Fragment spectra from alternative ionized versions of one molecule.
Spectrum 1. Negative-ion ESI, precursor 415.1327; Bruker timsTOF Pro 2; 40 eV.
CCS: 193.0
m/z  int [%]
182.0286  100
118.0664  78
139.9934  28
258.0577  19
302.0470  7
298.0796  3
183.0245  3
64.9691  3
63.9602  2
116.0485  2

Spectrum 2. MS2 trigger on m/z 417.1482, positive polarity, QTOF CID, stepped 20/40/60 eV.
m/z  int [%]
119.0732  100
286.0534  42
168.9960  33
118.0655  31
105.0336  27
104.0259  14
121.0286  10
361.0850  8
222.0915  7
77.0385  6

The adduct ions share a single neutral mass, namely 416.1400 from 415.1327 as [M-H]-, 416.1409 from 417.1482 as [M+H]+.
{"formula": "C21H24N2O5S", "fragments": "from the [M+H]+ precursor, 286.0534 C15H12NO3S+; 168.9960 C7H5O3S+; 119.0732 C8H9N+; 118.0655 C8H8N+; 105.0336 C7H5O+", "name": "(tert-butylcarbamoyl)methyl 3-(2,3-dihydro-1H-indole-1-sulfonyl)benzoate", "smiles": "CC(C)(C)NC(=O)COC(=O)c1cccc(S(=O)(=O)N2CCc3ccccc32)c1"}
